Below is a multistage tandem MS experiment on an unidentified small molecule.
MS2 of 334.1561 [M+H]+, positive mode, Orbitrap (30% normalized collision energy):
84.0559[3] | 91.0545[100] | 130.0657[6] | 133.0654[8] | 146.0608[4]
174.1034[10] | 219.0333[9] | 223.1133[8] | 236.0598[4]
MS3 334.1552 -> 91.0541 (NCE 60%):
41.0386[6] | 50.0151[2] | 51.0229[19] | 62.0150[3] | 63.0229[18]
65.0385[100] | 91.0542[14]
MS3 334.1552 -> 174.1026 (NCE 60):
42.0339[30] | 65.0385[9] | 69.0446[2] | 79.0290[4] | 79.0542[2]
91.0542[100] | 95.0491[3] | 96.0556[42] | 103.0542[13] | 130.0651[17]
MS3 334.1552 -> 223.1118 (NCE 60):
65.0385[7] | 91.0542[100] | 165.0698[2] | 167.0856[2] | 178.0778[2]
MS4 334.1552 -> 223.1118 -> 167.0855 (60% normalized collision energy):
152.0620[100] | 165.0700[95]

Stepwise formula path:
C20H20N3O2+ -(C13H13N3O2)-> C7H7+
C20H20N3O2+ -(C10H8O2)-> C10H12N3+
Determine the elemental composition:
C20H19N3O2
Which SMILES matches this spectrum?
O=C(Nc1cnn(Cc2ccccc2)c1)C1CCOc2ccccc21
